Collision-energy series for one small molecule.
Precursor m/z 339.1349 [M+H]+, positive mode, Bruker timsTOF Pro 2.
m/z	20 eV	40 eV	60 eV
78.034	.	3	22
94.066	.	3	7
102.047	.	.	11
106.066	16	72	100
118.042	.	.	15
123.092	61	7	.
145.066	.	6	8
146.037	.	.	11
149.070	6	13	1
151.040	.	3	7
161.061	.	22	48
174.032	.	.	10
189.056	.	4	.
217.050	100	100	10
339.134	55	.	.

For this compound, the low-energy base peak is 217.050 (C12H9O4+) and the high-energy base peak is 106.066 (C7H8N+).
Assign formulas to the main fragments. 217.050 C12H9O4+; 161.061 C10H9O2+; 149.070 C8H9N2O+; 146.037 C9H6O2+; 123.092 C7H11N2+; 118.042 C8H6O+; 106.066 C7H8N+; 102.047 C8H6+
Composition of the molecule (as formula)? C19H18N2O4
Proposed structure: COc1ccc2c(CC(=O)NCCc3ccccn3)cc(=O)oc2c1
